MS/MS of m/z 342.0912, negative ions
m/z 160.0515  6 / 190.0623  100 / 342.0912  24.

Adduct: [M-H]-
Formula: C17H17N3O3S
Smiles: Cc1ccc(CCc2nc(-c3cc4c([nH]c3=O)CCOC4)no2)s1
Instrument: Orbitrap ID-X
Collision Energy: NCE 20%
